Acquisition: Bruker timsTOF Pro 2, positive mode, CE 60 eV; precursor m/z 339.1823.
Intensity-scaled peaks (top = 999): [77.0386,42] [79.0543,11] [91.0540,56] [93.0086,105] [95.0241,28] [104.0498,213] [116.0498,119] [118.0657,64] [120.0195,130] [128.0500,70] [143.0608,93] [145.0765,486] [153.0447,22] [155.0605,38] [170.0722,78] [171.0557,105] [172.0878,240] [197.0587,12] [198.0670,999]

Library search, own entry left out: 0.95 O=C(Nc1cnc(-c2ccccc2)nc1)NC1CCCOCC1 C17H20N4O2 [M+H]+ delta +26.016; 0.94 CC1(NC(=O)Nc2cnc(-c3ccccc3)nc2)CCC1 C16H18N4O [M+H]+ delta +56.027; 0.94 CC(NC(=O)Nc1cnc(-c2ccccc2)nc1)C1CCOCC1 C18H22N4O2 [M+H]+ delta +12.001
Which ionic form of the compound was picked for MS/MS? [M+H]+
Neutral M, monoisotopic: 338.1743
Formulas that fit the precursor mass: C14H25F3N4S (-0.5 ppm), C19H22N4O2 (+2.2 ppm), C15H30O6S (-3.8 ppm), C14H22F4N4O (+6.1 ppm); 38 CHNOPSFCl formulas within 10 ppm
Best-fit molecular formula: C19H22N4O2
Contained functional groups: urea, benzene ring, pyrimidine
Write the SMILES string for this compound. O=C(Nc1cnc(-c2ccccc2)nc1)NC1CCOC(C2CC2)C1
